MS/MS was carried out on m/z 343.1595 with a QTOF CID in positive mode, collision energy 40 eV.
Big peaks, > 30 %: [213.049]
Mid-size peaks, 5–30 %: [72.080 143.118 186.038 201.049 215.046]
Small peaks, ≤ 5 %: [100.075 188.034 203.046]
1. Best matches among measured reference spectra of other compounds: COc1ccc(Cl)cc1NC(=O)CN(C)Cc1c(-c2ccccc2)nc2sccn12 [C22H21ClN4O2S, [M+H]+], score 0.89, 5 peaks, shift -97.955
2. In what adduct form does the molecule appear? [M+H]+
3. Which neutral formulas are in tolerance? C19H28Cl2O (+1.5 ppm), C18H22N4OS (+2.3 ppm), C14H30O5S2 (-3.6 ppm), C10H18F4N8O (-5.1 ppm), C17H26O5S (+6.2 ppm); 54 CHNOPSFCl formulas within 10 ppm
4. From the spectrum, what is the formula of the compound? C18H22N4OS
5. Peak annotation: 213.049 C12H9N2S+; 201.049 C11H9N2S+; 143.118 C7H15N2O+; 72.080 C4H10N+
6. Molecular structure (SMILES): CC(C)NC(=O)CN(C)Cc1c(-c2ccccc2)nc2sccn12
